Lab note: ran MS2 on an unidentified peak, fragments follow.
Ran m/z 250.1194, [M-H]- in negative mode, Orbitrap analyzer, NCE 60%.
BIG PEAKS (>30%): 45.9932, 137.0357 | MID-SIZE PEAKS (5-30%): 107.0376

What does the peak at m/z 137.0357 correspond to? C6H5N2O2-
MolecularFormula: C12H17N3O3
Which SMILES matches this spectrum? CC(C)CC(N)C(=O)Nc1ccc([N+](=O)[O-])cc1
